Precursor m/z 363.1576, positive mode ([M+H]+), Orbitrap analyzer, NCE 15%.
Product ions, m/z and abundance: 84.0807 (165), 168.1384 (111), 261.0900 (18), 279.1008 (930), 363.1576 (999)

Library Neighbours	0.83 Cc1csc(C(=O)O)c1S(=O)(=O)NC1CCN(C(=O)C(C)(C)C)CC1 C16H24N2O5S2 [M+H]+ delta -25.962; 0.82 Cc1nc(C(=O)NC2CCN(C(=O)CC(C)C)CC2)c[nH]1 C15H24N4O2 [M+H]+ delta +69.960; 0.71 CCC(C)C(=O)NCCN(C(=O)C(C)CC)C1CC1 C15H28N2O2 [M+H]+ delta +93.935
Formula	C18H23ClN4O2
Fragments	279.1008 C13H16ClN4O+, 168.1384 C10H18NO+, 84.0807 C5H10N+
Diagnostic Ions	84.0807 = tetrahydropyridinium (piperidine type)
Smiles	CC(C)CC(=O)N1CCC(NC(=O)c2cc3cc(Cl)ccn3n2)CC1
